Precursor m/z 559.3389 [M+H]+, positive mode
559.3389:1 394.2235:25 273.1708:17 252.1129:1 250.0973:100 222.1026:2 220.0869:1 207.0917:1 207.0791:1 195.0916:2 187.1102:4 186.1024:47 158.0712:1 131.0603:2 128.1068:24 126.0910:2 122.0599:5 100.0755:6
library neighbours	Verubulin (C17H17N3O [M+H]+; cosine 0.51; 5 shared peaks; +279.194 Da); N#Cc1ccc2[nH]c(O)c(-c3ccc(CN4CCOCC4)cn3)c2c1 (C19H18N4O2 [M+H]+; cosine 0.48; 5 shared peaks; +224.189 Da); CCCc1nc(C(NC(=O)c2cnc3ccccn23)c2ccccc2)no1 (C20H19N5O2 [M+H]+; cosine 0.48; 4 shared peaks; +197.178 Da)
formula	C32H42N6O3
fragments	394.2235 C22H28N5O2+; 273.1708 C15H21N4O+; 250.0973 C15H12N3O+; 128.1068 C7H14NO+; 100.0755 C5H10NO+
smiles	Cc1ccc(CCCO)c(NCc2ccc3nc(NCCCN4CCOCC4)n(Cc4nc(C)ccc4O)c3c2)c1
instrument	Orbitrap ID-X, MSn scans merged into one pseudo-MS2
collision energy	NCE 15/20/40/60 merged
